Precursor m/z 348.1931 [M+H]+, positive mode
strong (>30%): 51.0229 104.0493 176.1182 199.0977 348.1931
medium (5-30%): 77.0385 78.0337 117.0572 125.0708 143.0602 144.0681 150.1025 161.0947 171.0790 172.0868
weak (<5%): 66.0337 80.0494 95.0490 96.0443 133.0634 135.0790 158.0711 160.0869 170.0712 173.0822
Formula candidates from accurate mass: C19H21N7 (-0.1 ppm), C11H25N9O2S (+1.8 ppm), C16H22FN7O (-3.3 ppm); 17 CHNOPSFCl formulas within 5 ppm. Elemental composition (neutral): C19H21N7. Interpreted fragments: 199.0977 C11H11N4+; 176.1182 C10H14N3+; 161.0947 C9H11N3+; 150.1025 C8H12N3+; 51.0229 C4H3+. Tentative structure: CCc1cnc(N2CCN(c3ccc(-c4ccncc4)nn3)CC2)nc1. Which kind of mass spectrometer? Orbitrap ID-X, MSn scans merged into one pseudo-MS2. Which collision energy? merged NCE 20/40/60.
